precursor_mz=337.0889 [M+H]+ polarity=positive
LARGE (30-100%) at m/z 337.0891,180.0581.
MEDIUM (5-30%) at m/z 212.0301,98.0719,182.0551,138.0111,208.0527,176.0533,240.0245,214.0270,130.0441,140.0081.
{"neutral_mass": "336.0812", "formula": "C15H17ClN4OS", "fragments": "212.0301 C10H11ClNS+; 180.0581 C10H11ClN+; 98.0719 C4H8N3+", "rdbe": "9", "smiles": "C1CCC(Sc2nnc(CC)[nH]2)C(=O)N1c1ccccc1Cl", "name": "1-(2-chlorophenyl)-3-[(5-ethyl-4H-1,2,4-triazol-3-yl)sulfanyl]piperidin-2-one", "instrument": "Bruker timsTOF Pro 2", "collision_energy": "20/40/60 eV combined", "ccs": "174.7"}
